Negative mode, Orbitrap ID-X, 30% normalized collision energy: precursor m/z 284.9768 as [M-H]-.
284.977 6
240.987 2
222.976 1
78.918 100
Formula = C11H11BrO4
Precursor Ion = C11H10BrO4-
Name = 3-(2-bromophenyl)pentanedioic acid
Smiles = O=C(O)CC(CC(=O)O)c1ccccc1Br
